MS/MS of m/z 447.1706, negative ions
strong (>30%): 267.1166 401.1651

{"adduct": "[M+HCOO]-", "neutral_mass": "402.1726", "candidate_formulas": "C20H26N4O3S (-0.4 ppm), C10H24F2N10O3S (+0.6 ppm), C15H29F2N2O6P (-1.8 ppm); 59 CHNOPSFCl formulas within 5 ppm", "formula": "C20H26N4O3S", "fragments": "401.1651 C20H25N4O3S-, 267.1166 C13H19N2O2S-", "smiles": "CC1CC(C)CN(S(=O)(=O)c2ccc(NC(=O)NCc3cccnc3)cc2)C1", "instrument": "Orbitrap ID-X", "collision_energy": "NCE 20%"}
